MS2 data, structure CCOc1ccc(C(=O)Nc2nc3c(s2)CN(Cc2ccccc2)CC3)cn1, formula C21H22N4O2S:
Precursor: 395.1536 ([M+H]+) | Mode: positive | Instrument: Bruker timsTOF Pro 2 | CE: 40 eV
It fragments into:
91.0548/67, 120.0814/15, 122.0242/43, 150.0557/100, 231.0226/21, 248.0496/5, 276.0805/9
